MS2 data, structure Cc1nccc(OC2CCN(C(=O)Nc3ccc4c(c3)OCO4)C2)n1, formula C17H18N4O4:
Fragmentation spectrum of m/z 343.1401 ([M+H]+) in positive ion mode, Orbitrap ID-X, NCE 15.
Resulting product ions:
abundant [30-100%] at m/z 70.065, 233.092.
less abundant [5-30%] at m/z 111.055, 343.140.
low abundance [0-5%] at m/z 206.092.
